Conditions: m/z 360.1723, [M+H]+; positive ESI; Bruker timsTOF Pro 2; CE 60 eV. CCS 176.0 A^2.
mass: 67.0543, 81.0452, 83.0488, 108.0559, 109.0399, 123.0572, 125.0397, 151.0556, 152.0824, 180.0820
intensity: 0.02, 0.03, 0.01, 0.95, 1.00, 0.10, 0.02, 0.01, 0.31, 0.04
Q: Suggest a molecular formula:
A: C19H22FN3O3
Q: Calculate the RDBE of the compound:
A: 10
Q: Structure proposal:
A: Cc1cn(C2CCOCC2)nc1C(=O)N1CCOc2ccc(F)cc2C1
